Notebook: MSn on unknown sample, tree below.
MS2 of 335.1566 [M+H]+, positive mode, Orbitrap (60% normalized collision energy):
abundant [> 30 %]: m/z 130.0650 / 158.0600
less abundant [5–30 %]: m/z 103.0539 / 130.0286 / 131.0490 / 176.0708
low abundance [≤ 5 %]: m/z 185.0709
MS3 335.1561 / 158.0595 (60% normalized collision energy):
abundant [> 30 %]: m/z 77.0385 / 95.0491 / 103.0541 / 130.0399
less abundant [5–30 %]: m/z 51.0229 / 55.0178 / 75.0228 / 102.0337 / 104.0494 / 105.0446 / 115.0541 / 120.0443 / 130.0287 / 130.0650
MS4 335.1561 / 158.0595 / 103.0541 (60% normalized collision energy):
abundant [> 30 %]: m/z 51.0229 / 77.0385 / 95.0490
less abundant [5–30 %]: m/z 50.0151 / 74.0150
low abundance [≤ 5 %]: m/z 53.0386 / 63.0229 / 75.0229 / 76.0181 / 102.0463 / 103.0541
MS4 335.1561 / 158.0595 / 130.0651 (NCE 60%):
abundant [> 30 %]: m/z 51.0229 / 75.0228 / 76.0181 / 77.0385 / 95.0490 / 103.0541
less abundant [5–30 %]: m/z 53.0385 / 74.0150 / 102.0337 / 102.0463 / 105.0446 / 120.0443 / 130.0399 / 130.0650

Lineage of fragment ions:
C18H21F2N2O2+, minus C8H13F2NO gives C10H8NO+, minus C2HNO gives C8H7+
C18H21F2N2O2+, minus C8H13F2NO gives C10H8NO+, minus CO gives C9H8N+
Q: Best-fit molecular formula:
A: C18H20F2N2O2
Q: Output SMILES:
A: Cc1c(C(=O)NC2CCC(C(F)F)CC2)[nH]c(=O)c2ccccc12
